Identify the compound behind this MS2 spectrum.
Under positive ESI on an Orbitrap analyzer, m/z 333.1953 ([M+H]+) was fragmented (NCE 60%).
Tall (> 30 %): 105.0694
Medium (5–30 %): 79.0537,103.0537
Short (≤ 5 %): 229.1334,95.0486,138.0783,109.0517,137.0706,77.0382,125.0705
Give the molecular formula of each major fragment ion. 229.1334 C14H17N2O+; 105.0694 C8H9+; 103.0537 C8H7+; 79.0537 C6H7+
What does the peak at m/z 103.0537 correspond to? C8H7+
Formula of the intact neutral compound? C22H24N2O
Unsaturation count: 12
What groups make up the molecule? benzene ring; pyridine
Structure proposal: Cc1cc(NCCc2ccccc2)cc(=O)n1CCc1ccccc1
